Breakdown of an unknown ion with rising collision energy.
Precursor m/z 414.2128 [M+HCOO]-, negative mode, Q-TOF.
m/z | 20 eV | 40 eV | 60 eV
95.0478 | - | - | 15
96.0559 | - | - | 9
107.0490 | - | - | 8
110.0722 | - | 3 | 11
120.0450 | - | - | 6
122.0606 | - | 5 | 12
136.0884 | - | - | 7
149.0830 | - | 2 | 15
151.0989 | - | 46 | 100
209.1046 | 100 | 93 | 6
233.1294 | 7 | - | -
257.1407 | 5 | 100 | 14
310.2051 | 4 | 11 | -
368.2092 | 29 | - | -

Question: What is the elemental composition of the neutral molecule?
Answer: C20H27N5O2
Question: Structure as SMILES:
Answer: Cc1nc2n(n1)CC(NCc1ccccc1OCC(=O)NCC1CC1)CC2
